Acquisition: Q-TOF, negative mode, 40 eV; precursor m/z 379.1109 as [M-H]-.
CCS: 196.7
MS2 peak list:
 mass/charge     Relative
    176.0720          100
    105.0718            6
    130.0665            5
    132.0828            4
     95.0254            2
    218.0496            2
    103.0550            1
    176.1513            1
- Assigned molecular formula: C21H17FN2O4
- Any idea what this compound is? 2-{2-[2-(4-fluorophenyl)-1,3-oxazol-4-yl]acetyl}-1,2,3,4-tetrahydroisoquinoline-3-carboxylic acid
- Top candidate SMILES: O=C(Cc1coc(-c2ccc(F)cc2)n1)N1Cc2ccccc2CC1C(=O)O
